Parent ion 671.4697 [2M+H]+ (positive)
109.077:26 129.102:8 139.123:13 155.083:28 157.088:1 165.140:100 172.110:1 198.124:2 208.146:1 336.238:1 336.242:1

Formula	C17H29N5O2
Fragments	165.140 C10H17N2+, 155.083 C7H11N2O2+, 139.123 C8H15N2+, 129.102 C6H13N2O+, 109.077 C6H9N2+
Name	1-[1-(1-tert-butyl-3-methyl-1H-pyrazol-4-yl)ethyl]-3-[2-oxo-2-(pyrrolidin-1-yl)ethyl]urea
Smiles	Cc1nn(C(C)(C)C)cc1C(C)NC(=O)NCC(=O)N1CCCC1
Instrument	Bruker timsTOF Pro 2
Collision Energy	40 eV
Ccs	256.7
